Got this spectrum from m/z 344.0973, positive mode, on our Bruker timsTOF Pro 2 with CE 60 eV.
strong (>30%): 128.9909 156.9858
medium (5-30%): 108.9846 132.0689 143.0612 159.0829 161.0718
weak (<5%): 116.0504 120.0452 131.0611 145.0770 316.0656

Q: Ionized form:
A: [M+H]+
Q: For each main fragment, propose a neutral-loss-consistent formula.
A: 316.0656 C16H12ClFN3O+, 156.9858 C7H3ClFO+, 128.9909 C6H3ClF+, 120.0452 C7H6NO+
Q: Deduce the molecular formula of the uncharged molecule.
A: C18H15ClFN3O
Q: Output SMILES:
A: CCn1ccnc1-c1cccc(NC(=O)c2cccc(Cl)c2F)c1
